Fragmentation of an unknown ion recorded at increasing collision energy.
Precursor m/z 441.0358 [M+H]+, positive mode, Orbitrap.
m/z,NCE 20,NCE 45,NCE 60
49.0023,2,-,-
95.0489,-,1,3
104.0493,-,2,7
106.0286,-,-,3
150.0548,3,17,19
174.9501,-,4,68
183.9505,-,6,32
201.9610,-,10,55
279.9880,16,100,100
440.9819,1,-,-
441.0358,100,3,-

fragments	150.0548 C8H8NO2+
formula	C20H14BrFN4O2
smiles	Fc1ccc(-c2nc3cnc(Br)cn3c2Nc2ccc3c(c2)OCCO3)cc1
